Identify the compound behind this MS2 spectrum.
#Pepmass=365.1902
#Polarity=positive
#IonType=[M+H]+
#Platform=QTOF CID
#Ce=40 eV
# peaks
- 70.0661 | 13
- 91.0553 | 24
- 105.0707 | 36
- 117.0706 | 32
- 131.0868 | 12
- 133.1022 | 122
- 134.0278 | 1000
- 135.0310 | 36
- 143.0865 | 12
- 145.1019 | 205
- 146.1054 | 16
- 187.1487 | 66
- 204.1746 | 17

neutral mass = 364.1821
precursor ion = C19H29N2O3S+
fragments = 187.1487 C14H19+; 145.1019 C11H13+; 134.0278 C4H8NO2S+; 133.1022 C10H13+; 105.0707 C8H9+
diagnostic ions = 91.0553 = benzyl/tropylium
formula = C19H28N2O3S
rdbe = 7
groups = amide; sulfonamide; benzene ring; piperidine
smiles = C1CCN(CC(=O)N2CCCCC2c2ccc(C(C)C)cc2)S1(=O)=O
